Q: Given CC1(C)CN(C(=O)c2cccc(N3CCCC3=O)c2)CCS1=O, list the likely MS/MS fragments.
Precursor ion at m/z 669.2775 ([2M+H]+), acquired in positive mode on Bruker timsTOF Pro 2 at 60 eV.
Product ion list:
ProductMz, RA
130.0690, 0.13
160.0769, 0.03
188.0714, 1.00
259.1452, 0.21
